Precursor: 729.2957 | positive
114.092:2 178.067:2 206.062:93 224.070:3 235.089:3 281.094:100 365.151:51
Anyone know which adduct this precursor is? [2M+H]+
What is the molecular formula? C18H21FN2O5
Label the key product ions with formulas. 365.151 C18H22FN2O5+; 206.062 C11H9FNO2+
Structural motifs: carboxylic acid; amide; lactam; benzene ring; aryl fluoride
Q: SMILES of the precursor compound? O=C(O)CN(C(=O)c1cc(N2CCCC2=O)ccc1F)C1CCOCC1
Instrument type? Bruker timsTOF Pro 2
Which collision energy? 40 eV
CCS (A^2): 255.0
